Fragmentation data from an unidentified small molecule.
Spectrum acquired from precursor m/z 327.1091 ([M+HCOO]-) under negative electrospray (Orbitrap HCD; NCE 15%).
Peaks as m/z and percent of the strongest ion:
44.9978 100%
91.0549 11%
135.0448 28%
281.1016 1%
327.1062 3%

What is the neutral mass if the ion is [M+HCOO]-? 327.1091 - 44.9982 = 282.1109 Da.
Only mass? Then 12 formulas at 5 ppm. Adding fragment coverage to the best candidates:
C10H15ClN8 +0.3 ppm, 99%
C15H22OS2 -1.1 ppm, 99%
C14H18O6 +2.0 ppm, 99%
C8H11FN10O +2.7 ppm, 100%
Tie-break: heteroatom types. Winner C14H18O6 (+2.0 ppm, RDBE 6); runner-up C8H11FN10O needs more element kinds.
Top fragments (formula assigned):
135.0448 C8H7O2-, loss of C7H12O6
91.0549 C7H7-, loss of C8H12O8
44.9978 CHO2-, loss of C14H18O6
Give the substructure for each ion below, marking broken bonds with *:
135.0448 *OC(=O)Cc1ccccc1
91.0549 *Cc1ccccc1
Here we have Phenylacetyl 6-deoxy-alpha-L-talopyranoside, C14H18O6, whose SMILES is CC1OC(OC(=O)Cc2ccccc2)C(O)C(O)C1O.
What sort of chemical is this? Organooxygen compounds / Carbohydrates and carbohydrate conjugates
What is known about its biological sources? Streptomyces griseoviridis
